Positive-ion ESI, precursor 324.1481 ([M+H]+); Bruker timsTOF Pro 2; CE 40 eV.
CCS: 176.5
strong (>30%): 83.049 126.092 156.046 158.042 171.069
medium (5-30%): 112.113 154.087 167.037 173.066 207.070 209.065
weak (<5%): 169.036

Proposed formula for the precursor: C16H23ClN3O2+
Molecular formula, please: C16H22ClN3O2
Which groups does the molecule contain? amide; aniline nitrogen; benzene ring; aryl chloride
Molecular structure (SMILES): c1cc(Cl)cc(NC(=O)C(C)NC(=O)C2CCC2)c1N(C)C
